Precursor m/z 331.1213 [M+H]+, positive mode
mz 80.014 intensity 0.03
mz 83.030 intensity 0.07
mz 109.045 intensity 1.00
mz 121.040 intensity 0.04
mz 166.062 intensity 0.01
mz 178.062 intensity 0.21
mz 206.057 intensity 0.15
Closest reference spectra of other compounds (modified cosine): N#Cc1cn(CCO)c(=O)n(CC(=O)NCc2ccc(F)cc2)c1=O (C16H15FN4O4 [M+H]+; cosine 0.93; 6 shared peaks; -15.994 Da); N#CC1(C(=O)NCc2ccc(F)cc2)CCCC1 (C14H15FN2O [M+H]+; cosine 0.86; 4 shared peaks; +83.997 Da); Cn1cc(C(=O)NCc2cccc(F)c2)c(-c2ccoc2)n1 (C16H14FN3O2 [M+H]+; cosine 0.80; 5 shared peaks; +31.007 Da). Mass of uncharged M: 330.1128. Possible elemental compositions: C15H22O6S (+1.0 ppm), C16H15FN4O3 (+3.7 ppm), C13H19FN4O3S (-6.6 ppm); 65 CHNOPSFCl formulas within 10 ppm. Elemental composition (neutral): C16H15FN4O3. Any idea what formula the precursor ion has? C16H16FN4O3+. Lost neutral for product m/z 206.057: C7H8FN. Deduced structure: O=c1n(C)c(C)c(C#N)c(=O)n1CC(=O)NCc1ccc(F)cc1. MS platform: Bruker timsTOF Pro 2. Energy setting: stepped 20/40/60 eV.
